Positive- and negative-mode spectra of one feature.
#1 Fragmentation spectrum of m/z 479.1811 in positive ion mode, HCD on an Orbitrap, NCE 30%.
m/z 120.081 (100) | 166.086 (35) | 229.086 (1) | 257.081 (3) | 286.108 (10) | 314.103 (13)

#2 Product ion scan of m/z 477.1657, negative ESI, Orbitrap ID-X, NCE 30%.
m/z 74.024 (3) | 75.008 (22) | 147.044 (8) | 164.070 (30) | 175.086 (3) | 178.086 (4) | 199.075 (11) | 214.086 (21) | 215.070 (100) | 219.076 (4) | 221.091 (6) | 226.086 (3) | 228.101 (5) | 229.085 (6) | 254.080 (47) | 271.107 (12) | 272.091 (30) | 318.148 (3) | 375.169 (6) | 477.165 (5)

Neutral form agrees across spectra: 478.1738 from 479.1811 as [M+H]+; 478.1730 from 477.1657 as [M-H]-.
FORMULA	C26H26N2O7
FRAGMENTS	from the [M+H]+ precursor, 314.103 C17H16NO5+, 286.108 C16H16NO4+, 166.086 C9H12NO2+, 120.081 C8H10N+
SMILES	O=C(COc1ccc2c3c(c(=O)oc2c1)CCCC3)NCC(=O)NC(Cc1ccccc1)C(=O)O
NAME	EiM07-17378
